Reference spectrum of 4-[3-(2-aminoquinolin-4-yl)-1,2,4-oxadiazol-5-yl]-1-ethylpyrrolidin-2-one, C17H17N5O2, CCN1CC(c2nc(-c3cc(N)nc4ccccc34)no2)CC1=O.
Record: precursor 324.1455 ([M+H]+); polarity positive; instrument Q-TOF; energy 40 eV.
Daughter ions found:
       mz  Height %
===================
 141.0454         8
 170.0720        35
 185.0831        42
 186.0669       100
 239.0936         9
 324.1462        29
Ion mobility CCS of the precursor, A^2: 183.1
